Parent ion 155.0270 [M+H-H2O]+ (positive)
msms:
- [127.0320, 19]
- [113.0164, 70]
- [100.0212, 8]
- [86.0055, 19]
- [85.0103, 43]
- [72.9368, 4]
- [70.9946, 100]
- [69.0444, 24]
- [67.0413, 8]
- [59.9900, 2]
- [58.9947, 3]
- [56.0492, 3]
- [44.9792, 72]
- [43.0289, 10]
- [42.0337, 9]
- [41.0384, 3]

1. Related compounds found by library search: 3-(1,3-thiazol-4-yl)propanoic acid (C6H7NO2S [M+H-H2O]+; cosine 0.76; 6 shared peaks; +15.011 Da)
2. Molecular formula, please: C6H8N2O2S
3. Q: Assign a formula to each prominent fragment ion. 127.0320 C5H7N2S+; 113.0164 C4H5N2S+; 100.0212 C4H6NS+; 86.0055 C3H4NS+; 41.0384 C3H5+
4. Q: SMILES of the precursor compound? Nc1nc(CCC(=O)O)cs1
5. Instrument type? Orbitrap ID-X
6. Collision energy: 60% (normalized)
